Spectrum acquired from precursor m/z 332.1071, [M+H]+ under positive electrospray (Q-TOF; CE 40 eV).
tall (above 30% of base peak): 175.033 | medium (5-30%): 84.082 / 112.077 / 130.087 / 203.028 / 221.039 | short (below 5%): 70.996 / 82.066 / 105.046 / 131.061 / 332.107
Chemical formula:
C16H17N3O3S
Structure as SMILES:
CC1(C(=O)O)CCN(C(=O)Cc2csc(-c3cccnc3)n2)C1
